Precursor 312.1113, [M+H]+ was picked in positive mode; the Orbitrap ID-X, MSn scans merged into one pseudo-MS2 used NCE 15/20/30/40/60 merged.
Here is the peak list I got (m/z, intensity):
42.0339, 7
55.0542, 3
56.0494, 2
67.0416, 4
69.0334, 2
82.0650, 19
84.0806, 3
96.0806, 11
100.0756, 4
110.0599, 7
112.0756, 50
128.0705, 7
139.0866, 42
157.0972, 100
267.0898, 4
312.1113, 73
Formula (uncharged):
C14H18ClN3O3
Suggested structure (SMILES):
C(=O)(CN1CCCC(O)(C(N)=O)C1)Nc1ccccc1Cl
